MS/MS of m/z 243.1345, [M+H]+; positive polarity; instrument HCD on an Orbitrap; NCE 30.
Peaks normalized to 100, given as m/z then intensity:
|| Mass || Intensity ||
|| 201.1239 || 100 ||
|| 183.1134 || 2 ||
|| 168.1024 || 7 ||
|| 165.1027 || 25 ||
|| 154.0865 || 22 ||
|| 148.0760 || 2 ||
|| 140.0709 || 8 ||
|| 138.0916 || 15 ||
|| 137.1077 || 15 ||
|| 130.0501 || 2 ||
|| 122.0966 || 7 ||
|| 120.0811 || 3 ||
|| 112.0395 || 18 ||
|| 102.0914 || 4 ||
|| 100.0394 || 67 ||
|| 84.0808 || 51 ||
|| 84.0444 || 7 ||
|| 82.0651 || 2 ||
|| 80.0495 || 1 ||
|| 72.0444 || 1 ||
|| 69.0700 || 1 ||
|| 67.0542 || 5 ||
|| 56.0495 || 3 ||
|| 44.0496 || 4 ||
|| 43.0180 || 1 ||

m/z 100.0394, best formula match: C4H6NO2+
Losses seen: C2H2O (ketene) to 201.1239
Write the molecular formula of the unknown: C11H18N2O4
Number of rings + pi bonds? 4
Functional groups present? amide, imide
SMILES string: O=C1CCC(=O)N1CCCCCN(O)C(C)=O
Compound: UNII-73HDP58ZFK
